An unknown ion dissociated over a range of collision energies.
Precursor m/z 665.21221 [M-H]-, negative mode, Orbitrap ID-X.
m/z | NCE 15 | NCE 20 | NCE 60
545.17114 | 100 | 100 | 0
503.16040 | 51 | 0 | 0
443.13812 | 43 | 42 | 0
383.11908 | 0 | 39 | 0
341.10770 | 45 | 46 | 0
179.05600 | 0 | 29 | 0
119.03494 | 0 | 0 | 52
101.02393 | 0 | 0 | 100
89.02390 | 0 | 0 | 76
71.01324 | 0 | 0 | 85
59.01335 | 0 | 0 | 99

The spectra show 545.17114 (C20H33O17-) as the strongest signal at low energy, with 101.02393 (C4H5O3-) taking its place at high energy.
What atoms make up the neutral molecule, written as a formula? C24H42O21. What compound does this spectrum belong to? Isomaltotetraose. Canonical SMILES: OC1C(O)C(COC2OC(COC3OC(CO)C(O)C(O)C3O)C(O)C(O)C2O)OC(OCC2OC(O)C(O)C(O)C2O)C1O. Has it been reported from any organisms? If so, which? Lentinula edodes.
